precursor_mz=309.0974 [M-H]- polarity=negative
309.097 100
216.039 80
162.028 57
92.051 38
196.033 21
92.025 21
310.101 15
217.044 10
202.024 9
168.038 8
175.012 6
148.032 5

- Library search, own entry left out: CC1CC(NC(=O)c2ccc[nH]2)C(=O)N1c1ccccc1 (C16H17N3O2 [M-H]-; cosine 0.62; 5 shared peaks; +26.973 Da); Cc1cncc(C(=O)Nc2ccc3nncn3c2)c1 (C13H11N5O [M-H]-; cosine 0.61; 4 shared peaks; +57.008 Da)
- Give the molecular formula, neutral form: C14H13F3N4O
- Note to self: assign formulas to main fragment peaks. 216.039 C8H5F3N3O-, 202.024 C7H3F3N3O-, 196.033 C8H4F2N3O-, 168.038 C7H4F2N3-, 162.028 C5H3F3N3-, 148.032 C7H3FN3-, 92.051 C6H6N-, 92.025 C4H2N3-
- Please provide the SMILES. CC(Nc1nccc(C(F)(F)F)n1)C(=O)Nc1ccccc1
- Instrument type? Bruker timsTOF Pro 2
- CE: stepped 20/40/60 eV
- Collision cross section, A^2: 170.4
